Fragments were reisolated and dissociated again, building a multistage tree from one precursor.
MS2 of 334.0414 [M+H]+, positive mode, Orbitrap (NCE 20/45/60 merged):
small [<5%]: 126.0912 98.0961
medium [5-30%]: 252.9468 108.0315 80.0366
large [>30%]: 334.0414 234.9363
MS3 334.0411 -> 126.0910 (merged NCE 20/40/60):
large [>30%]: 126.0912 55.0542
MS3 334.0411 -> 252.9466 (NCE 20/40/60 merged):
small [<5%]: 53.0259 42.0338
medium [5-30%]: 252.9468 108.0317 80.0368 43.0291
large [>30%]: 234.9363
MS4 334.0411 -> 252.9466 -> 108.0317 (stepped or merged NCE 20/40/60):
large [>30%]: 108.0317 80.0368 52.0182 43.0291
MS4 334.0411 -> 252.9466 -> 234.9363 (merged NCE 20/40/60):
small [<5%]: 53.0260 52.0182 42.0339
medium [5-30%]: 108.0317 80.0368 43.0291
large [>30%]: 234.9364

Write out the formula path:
C11H17IN3O+ -(C4H5IN2)-> C7H12NO+
1. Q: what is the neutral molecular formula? C11H16IN3O
2. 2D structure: Cn1cc(I)c(C(=O)N2CCCCCC2)n1
